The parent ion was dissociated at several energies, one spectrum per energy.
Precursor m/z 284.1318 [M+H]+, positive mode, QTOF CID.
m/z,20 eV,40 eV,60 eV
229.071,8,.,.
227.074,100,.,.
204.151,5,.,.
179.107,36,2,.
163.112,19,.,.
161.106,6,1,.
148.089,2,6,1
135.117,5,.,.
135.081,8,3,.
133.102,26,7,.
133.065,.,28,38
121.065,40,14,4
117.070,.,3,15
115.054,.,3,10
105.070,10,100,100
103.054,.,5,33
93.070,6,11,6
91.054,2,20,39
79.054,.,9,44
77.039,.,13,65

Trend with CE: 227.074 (C11H15O3S+) dominant early, 105.070 (C8H9+) dominant late.
FRAGMENTS	227.074 C11H15O3S+; 163.112 C11H15O+; 133.102 C10H13+; 121.065 C8H9O+; 117.070 C9H9+; 105.070 C8H9+; 103.054 C8H7+; 93.070 C7H9+
FORMULA	C14H21NO3S
SMILES	C(C)(C)c1cc(S(=O)(=O)NCC=C)c(OC)cc1C
